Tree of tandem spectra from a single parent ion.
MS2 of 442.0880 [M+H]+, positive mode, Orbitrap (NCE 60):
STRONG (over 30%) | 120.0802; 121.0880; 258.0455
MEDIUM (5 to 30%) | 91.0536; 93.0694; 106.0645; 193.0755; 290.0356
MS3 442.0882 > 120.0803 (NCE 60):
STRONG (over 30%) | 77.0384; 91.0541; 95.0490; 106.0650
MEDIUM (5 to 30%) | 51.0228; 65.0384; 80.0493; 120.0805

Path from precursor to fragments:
C21H20N3O4S2+ -(C13H10N2O4S2)-> C8H10N+
Q: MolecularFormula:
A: C21H19N3O4S2
Q: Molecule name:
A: N-(2,5-dimethylphenyl)-4-[(1,1-dioxido-1,2-benzisothiazol-3-yl)amino]benzenesulfonamide
Q: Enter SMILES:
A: Cc1ccc(C)c(NS(=O)(=O)c2ccc(NC3=NS(=O)(=O)c4ccccc43)cc2)c1
